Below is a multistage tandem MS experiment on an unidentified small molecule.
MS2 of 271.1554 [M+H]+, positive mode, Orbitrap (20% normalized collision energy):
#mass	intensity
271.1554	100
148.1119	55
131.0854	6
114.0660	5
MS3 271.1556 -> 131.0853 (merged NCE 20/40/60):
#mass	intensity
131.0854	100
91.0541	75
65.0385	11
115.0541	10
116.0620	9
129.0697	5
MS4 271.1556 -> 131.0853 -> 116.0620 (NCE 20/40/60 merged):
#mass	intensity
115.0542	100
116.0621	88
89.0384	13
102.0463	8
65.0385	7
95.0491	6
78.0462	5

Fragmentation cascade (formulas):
C15H19N4O+ -(C5H8N4O)-> C10H11+ -(CH3)-> C9H8+
Which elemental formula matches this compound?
C15H18N4O
Structural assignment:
Cc1nc(CC(=O)N2Cc3ccccc3CC2C)n[nH]1
